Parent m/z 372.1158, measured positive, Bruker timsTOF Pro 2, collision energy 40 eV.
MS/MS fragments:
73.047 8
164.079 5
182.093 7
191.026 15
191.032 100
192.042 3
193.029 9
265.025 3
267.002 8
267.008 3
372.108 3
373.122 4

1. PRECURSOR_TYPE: [M+Na]+
2. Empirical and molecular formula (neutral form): C17H20FN3O2S
3. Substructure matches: amide; urea; benzene ring; thiophene; aryl fluoride
4. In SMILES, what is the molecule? CC(C)N(Cc1ccc(-c2ccccc2F)s1)C(=O)CNC(N)=O
